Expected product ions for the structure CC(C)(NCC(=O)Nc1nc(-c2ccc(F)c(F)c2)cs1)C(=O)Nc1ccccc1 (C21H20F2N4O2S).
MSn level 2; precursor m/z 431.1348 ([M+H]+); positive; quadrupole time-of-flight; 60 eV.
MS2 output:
70.065 11% "C4H8N+"; 98.060 26% "C5H8NO+"; 106.065 4%; 127.036 8%; 134.097 7% "C9H12N+"; 171.008 13%; 186.019 5%; 213.030 100% "C9H7F2N2S+"; 215.026 6%; 225.030 2% "C10H7F2N2S+"
Collision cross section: 204.5
